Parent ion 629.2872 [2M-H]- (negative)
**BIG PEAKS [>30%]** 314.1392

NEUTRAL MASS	315.1471
FORMULA	C18H21NO4
INSTRUMENT	Bruker timsTOF Pro 2
COLLISION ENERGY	20 eV
CCS	242.8
